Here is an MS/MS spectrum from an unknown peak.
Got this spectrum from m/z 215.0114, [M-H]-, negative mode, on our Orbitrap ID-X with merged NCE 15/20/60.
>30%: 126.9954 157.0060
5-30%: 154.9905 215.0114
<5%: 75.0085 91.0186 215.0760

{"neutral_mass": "216.0189", "precursor_ion": "C9H8ClO4-", "fragments": "157.0060 C7H6ClO2-, 154.9905 C7H4ClO2-, 126.9954 C6H4ClO-, 75.0085 C2H3O3-", "neutral_losses": "C2H4O2 (acetic acid) to 154.9905", "formula": "C9H9ClO4", "rdbe": "5", "class": "Benzene and substituted derivatives / Phenoxyacetic acid derivatives", "groups": "carboxylic acid, alcohol, benzene ring, aryl chloride", "smiles": "O=C(O)COc1ccc(Cl)cc1CO", "name": "Cloxyfonac"}
